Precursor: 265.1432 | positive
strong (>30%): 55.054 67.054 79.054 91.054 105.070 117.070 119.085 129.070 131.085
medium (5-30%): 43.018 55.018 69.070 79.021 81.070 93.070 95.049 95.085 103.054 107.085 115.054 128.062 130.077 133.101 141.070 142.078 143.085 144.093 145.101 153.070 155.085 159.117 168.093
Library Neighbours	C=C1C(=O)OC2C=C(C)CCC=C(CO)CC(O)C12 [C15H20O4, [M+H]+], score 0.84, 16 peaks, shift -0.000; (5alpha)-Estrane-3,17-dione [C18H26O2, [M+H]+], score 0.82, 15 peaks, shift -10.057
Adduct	[M+H-H2O]+
Formula	C15H22O5
Fragments	131.085 C10H11+, 129.070 C10H9+, 119.085 C9H11+, 117.070 C9H9+, 105.070 C8H9+, 91.054 C7H7+, 79.054 C6H7+, 67.054 C5H7+
Smiles	C=C1C(=O)OC2C1CCC(C)C(CCC(=O)O)C2(C)O
Instrument	Orbitrap ID-X
Collision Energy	60% (normalized)
